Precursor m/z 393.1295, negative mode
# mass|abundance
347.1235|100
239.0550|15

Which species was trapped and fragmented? [M+HCOO]-. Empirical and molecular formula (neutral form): C16H15F3N6. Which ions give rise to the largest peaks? 347.1235 C16H14F3N6-, 239.0550 C10H6F3N4-. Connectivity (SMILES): c1(NCc2cnn(C)c2C)cc(C(F)(F)F)nc(-c2cccnc2)n1. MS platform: Orbitrap ID-X. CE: 20% (normalized).
